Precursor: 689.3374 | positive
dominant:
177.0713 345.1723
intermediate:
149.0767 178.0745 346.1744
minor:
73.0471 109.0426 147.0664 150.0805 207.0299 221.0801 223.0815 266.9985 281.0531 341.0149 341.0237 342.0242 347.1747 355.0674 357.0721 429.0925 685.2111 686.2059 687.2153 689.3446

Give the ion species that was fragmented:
[2M+H]+
Formula:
C18H21FN4O2
Q: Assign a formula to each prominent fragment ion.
345.1723 C18H22FN4O2+, 177.0713 C11H10FO+, 147.0664 C7H7N4+
Write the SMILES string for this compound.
O=C(N1CCCC(c2nc(=O)[nH][nH]2)C1)C1(Cc2ccccc2F)CC1
Molecule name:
5-(1-{1-[(2-fluorophenyl)methyl]cyclopropanecarbonyl}piperidin-3-yl)-2,3-dihydro-1H-1,2,4-triazol-3-one
MS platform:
Bruker timsTOF Pro 2
Energy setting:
stepped 20/40/60 eV
Collision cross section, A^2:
240.3
